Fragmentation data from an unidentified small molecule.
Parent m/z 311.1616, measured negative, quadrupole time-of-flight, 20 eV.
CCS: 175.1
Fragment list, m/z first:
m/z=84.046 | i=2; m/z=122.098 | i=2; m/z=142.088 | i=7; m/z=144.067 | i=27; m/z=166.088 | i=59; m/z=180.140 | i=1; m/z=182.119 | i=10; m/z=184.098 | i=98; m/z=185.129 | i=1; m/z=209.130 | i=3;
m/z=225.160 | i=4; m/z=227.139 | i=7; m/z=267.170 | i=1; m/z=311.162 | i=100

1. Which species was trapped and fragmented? [M-H]-
2. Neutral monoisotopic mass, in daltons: 312.1685
3. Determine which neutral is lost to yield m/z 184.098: C6H9NO2
4. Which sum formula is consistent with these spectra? C15H24N2O5
5. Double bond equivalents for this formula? 5
6. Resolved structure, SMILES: CC(=O)NC(C(=O)N1CCOC(CC(=O)O)C1)C1CCCC1
7. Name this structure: 2-[4-(2-cyclopentyl-2-acetamidoacetyl)morpholin-2-yl]acetic acid
